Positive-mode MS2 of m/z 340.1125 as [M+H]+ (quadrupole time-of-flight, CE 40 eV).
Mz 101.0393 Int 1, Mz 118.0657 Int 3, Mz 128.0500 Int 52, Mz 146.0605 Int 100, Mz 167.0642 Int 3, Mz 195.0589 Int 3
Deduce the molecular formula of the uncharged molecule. C18H17N3O2S. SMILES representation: CCc1c(C)sc(NC(=O)C2CC(=O)Nc3ccccc32)c1C#N.
